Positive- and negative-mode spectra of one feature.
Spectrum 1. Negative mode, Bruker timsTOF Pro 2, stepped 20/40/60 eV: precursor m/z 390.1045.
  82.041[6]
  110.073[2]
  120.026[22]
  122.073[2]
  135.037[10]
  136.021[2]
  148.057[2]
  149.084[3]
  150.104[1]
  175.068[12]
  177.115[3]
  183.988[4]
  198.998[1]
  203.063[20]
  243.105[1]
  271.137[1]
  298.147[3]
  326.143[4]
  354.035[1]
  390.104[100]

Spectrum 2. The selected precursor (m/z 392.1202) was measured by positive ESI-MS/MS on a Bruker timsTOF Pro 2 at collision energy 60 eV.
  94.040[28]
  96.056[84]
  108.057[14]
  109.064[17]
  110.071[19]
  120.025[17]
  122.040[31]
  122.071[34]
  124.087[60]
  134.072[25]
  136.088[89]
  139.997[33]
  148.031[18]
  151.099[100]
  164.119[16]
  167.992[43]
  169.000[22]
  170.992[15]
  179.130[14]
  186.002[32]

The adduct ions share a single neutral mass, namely 391.1118 from 390.1045 as [M-H]-; 391.1129 from 392.1202 as [M+H]+.
Q: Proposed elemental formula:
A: C17H18FN5O3S
Q: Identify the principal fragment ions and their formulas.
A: from the [M+H]+ precursor, 167.992 C7H3FNOS+; 139.997 C6H3FNS+; 124.087 C6H10N3+; 122.071 C6H8N3+; 96.056 C4H6N3+
Q: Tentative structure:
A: CCn1nccc1N1CCCC(NS(=O)(=O)c2cccc(F)c2C#N)C1=O
Q: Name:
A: 2-cyano-N-[1-(1-ethyl-1H-pyrazol-5-yl)-2-oxopiperidin-3-yl]-3-fluorobenzene-1-sulfonamide
